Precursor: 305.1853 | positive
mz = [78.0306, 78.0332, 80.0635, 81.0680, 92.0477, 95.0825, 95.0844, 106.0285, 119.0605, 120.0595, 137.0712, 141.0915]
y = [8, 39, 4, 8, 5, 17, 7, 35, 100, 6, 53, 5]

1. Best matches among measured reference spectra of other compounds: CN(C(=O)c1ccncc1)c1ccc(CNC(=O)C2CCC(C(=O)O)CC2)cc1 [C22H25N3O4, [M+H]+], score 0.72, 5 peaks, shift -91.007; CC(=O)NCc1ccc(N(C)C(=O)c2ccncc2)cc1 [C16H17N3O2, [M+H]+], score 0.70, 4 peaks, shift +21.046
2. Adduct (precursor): [M+H]+
3. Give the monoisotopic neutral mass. 304.1787
4. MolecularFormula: C17H24N2O3
5. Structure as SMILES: CCOC(=O)CC1(N(C)C(=O)c2ccccn2)CCCCC1
6. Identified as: ethyl 2-[1-(N-methylpyridine-2-amido)cyclohexyl]acetate
7. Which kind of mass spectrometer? Bruker timsTOF Pro 2
8. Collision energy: 40 eV
9. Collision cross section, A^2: 167.3
